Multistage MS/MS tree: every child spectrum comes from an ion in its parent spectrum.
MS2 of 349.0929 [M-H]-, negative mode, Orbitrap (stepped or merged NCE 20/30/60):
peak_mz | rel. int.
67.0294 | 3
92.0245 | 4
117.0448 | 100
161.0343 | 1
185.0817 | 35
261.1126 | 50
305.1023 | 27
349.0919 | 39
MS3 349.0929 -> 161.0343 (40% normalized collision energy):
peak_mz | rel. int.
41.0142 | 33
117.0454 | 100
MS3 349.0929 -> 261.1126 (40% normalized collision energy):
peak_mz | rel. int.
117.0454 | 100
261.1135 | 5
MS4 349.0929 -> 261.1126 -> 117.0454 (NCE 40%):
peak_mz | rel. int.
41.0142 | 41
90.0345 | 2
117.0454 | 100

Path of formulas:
C18H13N4O4- -(C2O4)-> C16H13N4-
- Top-ranked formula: C18H14N4O4
- Annotated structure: N(c1cccc(C(=O)O)c1)c1nccc(Nc2cccc(C(=O)O)c2)n1
